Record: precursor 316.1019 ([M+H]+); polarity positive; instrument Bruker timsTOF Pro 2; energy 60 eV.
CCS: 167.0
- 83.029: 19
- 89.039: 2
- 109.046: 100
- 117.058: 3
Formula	C14H18FNO4S
Fragments	109.046 C7H6F+
Diagnostic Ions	109.046 = fluorobenzyl
Smiles	O=C(CS(=O)(=O)Cc1ccc(F)cc1)NCC1CCCO1
Name	2-[(4-fluorophenyl)methanesulfonyl]-N-[(oxolan-2-yl)methyl]acetamide
